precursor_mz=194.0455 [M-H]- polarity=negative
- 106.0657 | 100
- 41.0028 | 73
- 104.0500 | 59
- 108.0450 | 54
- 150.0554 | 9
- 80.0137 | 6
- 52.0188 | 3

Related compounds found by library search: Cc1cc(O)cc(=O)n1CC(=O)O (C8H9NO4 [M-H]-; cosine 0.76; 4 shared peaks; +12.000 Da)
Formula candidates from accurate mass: C7H11F2NOS (-0.8 ppm), C9H9NO4 (-2.0 ppm)
Which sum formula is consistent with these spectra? C9H9NO4
Ion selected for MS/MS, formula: C9H8NO4-
Annotate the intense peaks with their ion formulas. 150.0554 C8H8NO2-, 108.0450 C6H6NO-, 106.0657 C7H8N-, 104.0500 C7H6N-, 80.0137 C4H2NO-
Which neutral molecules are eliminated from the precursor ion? CO2 (carbon dioxide) to 150.0554
So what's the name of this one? 7-hydroxy-5-oxo-1,2,3,5-tetrahydroindolizine-8-carboxylic acid
Compound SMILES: O=C(O)c1c(O)cc(=O)n2c1CCC2
MS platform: Orbitrap ID-X
Energy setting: NCE 60
